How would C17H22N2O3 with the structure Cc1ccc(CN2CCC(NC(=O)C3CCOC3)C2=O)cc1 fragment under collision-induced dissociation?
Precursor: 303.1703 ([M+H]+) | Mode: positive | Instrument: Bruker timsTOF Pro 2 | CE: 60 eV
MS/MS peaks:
* 105.071:1.00 (C8H9+)
* 77.040:0.19 (C6H5+)
* 79.055:0.19 (C6H7+)
* 103.055:0.16 (C8H7+)
CCS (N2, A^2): 174.6
